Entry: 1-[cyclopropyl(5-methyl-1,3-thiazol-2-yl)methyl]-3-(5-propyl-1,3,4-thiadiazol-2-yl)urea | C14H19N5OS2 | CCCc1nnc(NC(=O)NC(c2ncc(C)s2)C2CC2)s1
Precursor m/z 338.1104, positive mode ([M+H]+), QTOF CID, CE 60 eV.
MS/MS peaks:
[69.008  15, 73.011  8, 75.001  5, 80.049  4, 100.980  8, 112.022  29, 113.030  8, 118.065  5, 119.073  7, 127.032  9, 136.022  10, 137.030  100, 139.027  5, 150.038  72, 152.053  52, 170.038  16]
Ion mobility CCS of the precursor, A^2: 182.0
